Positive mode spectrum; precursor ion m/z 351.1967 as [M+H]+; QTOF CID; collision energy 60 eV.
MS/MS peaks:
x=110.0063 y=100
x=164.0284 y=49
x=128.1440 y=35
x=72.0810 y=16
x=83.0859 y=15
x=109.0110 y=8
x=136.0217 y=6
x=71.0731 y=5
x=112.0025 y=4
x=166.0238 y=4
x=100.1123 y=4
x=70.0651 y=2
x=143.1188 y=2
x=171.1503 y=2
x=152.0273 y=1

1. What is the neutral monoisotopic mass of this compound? 350.1889
2. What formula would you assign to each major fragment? 164.0284 C7H6N3S+; 128.1440 C8H18N+; 100.1123 C6H14N+; 83.0859 C6H11+; 72.0810 C4H10N+; 71.0731 C4H9N+
3. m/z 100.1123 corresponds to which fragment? C6H14N+
4. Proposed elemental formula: C16H26N6OS
5. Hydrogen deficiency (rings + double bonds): 7
6. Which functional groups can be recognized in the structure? tertiary amine; urea; thiophene
7. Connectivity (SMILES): CC(C)CC(CN(C)C)NC(=O)NCc1nc(-c2cccs2)n[nH]1
